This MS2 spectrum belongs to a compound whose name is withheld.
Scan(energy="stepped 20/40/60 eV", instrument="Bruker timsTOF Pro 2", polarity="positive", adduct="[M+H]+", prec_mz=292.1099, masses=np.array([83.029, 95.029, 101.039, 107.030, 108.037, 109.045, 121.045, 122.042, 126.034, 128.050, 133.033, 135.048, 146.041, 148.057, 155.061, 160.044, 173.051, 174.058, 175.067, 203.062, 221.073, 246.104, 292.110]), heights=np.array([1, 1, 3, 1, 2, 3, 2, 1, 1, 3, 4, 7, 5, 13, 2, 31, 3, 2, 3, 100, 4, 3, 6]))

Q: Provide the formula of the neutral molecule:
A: C14H14FN3O3
Q: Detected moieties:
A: carboxylic acid, amide, benzene ring, pyrazole, aryl fluoride
Q: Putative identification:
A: 2-{1-[1-(4-fluoro-2-methylphenyl)-1H-pyrazol-3-yl]-N-methylformamido}acetic acid
Q: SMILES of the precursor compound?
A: Cc1cc(F)ccc1-n1ccc(C(=O)N(C)CC(=O)O)n1
